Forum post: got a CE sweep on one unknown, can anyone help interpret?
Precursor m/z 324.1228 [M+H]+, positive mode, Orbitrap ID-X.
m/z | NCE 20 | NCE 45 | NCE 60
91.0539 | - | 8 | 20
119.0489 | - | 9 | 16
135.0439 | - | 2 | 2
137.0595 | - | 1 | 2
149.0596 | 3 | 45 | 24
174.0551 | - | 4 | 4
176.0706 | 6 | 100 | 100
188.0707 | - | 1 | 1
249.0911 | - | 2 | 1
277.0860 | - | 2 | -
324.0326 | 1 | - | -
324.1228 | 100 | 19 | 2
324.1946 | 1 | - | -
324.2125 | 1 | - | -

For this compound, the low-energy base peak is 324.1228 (C19H18NO4+) and the high-energy base peak is 176.0706 (C10H10NO2+).
Which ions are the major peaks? 176.0706 C10H10NO2+, 149.0596 C9H9O2+, 119.0489 C8H7O+, 91.0539 C7H7+. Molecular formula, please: C19H17NO4. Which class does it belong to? Protoberberine alkaloids and derivatives. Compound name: (S)-Stylopine. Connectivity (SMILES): c1cc2c(c3c1CC1c4cc5c(cc4CCN1C3)OCO5)OCO2. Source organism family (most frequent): Papaveraceae.
